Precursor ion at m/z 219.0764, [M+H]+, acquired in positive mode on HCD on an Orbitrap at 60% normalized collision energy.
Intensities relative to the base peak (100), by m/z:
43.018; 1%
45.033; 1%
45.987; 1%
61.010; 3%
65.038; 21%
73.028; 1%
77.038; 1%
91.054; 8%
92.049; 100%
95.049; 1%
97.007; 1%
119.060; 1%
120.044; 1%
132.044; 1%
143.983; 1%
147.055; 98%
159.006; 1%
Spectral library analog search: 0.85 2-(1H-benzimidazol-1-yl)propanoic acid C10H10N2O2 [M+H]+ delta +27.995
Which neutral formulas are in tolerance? C11H10N2O3 (-0.1 ppm), C9H12F2N2S (+0.9 ppm), C6H11ClN6O (+3.8 ppm); 6 CHNOPSFCl formulas within 5 ppm
What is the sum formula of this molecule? C11H10N2O3
What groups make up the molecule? carboxylic acid; benzene ring
Structure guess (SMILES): O=C(O)CCn1ncc(=O)c2ccccc21
